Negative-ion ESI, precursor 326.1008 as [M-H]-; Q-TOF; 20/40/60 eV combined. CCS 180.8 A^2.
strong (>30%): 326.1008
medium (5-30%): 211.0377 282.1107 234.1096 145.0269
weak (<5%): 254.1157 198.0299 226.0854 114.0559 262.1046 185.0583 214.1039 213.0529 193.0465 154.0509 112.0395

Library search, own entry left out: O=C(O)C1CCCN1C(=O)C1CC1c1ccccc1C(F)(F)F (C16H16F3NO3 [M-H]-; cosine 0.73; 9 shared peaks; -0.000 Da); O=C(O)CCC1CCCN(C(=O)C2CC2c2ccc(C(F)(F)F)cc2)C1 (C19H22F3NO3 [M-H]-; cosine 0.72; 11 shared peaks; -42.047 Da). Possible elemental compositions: C16H16F3NO3 (-0.5 ppm), C7H18F4N5O3P (-0.8 ppm), C9H22ClN7S2 (+4.3 ppm), C16H22ClNO2S (+6.4 ppm), C9H19FN5O5P (-8.3 ppm); 53 CHNOPSFCl formulas within 10 ppm. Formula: C16H16F3NO3. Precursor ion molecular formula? C16H15F3NO3-. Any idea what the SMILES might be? c1cc(C(F)(F)F)ccc1C1CC1C(=O)N1CCCC1C(=O)O.
